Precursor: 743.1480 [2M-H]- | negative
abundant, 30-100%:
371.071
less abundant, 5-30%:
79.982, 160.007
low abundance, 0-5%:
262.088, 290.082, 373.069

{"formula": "C18H16N2O5S", "precursor_ion": "C36H31N4O10S2-", "smiles": "Cc1oc(C(=O)Nc2ccc(Oc3ccccc3)cc2)cc1S(N)(=O)=O", "instrument": "Bruker timsTOF Pro 2", "collision_energy": "20/40/60 eV combined", "ccs": "274.5"}
